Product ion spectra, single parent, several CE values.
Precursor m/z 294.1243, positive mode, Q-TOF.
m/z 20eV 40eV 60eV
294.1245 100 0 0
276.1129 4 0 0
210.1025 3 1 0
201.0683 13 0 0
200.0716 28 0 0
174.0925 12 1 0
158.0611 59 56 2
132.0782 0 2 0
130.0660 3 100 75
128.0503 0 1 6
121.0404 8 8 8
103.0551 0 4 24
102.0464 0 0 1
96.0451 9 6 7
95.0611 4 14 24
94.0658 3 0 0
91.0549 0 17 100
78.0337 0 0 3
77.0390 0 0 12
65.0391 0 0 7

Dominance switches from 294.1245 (C17H16N3O2+) to 91.0549 (C7H7+) across the collision energy range.
Adduct: [M+H]+
Formula: C17H15N3O2
Smiles: Cc1ccccc1-c1noc(C)c1C(=O)Nc1ccncc1
